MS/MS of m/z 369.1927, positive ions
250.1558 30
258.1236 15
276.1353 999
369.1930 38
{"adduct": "[M+H]+", "candidate_formulas": "C20H24N4O3 (+1.6 ppm), C14H25N8O2P (+4.4 ppm), C15H24F4N4O2 (+5.1 ppm); 59 CHNOPSFCl formulas within 10 ppm", "formula": "C20H24N4O3", "smiles": "O=C(CNc1ccccc1N1CCC(O)CC1)NC(=O)Nc1ccccc1", "instrument": "Bruker timsTOF Pro 2", "collision_energy": "20 eV", "ccs": "192.2"}
